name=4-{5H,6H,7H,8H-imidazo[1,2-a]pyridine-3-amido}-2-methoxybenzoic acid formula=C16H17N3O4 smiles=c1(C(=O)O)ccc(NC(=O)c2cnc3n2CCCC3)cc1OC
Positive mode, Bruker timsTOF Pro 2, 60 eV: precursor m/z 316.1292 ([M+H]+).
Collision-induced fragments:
  (79.0295 m/z, 8)
  (81.0451 m/z, 49)
  (82.0527 m/z, 34)
  (82.0657 m/z, 8)
  (94.0656 m/z, 15)
  (107.0244 m/z, 47)
  (121.0765 m/z, 21)
  (122.0842 m/z, 71)
  (135.0921 m/z, 9)
  (149.0713 m/z, 100)
  (200.1187 m/z, 11)
  (228.1133 m/z, 19)
Collision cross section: 181.8
